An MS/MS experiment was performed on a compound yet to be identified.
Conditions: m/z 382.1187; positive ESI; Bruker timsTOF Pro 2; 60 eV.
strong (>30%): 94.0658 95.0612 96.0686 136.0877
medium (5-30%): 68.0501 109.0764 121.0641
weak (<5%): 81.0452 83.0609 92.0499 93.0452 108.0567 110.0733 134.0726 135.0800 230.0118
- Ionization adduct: [M+H]+
- Anyone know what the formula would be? C18H16ClN7O
- Translate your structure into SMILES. Cn1nc(C2CC2)nc1Cn1cnc2c(cnn2-c2cccc(Cl)c2)c1=O
